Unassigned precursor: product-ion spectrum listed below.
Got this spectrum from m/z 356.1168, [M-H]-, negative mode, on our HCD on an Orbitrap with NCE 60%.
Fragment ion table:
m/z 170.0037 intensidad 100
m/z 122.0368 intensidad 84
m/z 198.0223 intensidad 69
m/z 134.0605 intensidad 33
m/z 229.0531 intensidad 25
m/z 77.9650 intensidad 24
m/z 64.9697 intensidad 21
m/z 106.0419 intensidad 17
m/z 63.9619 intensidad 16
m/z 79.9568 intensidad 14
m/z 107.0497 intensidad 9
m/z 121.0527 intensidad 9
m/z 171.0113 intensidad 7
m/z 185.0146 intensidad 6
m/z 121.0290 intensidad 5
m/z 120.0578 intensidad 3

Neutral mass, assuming [M-H]-: 356.1168 + 1.0073 = 357.1241 Da.
Mass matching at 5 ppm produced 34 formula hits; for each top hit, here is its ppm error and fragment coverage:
C11H24ClN5O4S +0.9 ppm, 76%
C17H16FN5O3 +1.0 ppm, 82%
C10H24N5O5PS +1.4 ppm, 100%
C16H23NO6S -1.5 ppm, 100%
C11H17FN9O2P +3.9 ppm, 78%
Candidate C16H23NO6S preferred (-1.5 ppm, RDBE 6); candidates such as C10H24N5O5PS achieve the same coverage only with more heteroatom kinds.
How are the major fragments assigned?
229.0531 C10H13O4S-, loss of C6H9NO2
198.0223 C8H8NO3S-, loss of C8H14O3
170.0037 C7H6O3S-, loss of C9H16NO3
107.0497 C7H7O-, loss of C9H15NO5S
106.0419 C7H6O-, loss of C9H16NO5S
79.9568 O3S-, loss of C16H22NO3
77.9650 NO2S-, loss of C16H22O4
64.9697 HO2S-, loss of C16H21NO4
63.9619 O2S-, loss of C16H22NO4
The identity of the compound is O=C(O)C1CCCN(S(=O)(=O)c2ccc(OCCOC)c(C)c2)C1, formula C16H23NO6S.
